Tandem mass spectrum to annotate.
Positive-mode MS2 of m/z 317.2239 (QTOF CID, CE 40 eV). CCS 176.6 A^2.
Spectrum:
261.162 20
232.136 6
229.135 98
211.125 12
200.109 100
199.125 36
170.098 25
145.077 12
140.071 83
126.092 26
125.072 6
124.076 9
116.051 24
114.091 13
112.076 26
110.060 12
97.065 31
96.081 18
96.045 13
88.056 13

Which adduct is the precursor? [M+H]+. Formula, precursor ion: C16H30FN2O3+. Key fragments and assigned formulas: 229.135 C11H18FN2O2+; 200.109 C10H15FNO2+; 140.071 C7H10NO2+. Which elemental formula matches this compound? C16H29FN2O3. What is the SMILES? COC1(CO)CCN(C(=O)C2(F)CCN(C(C)(C)C)C2)CC1.
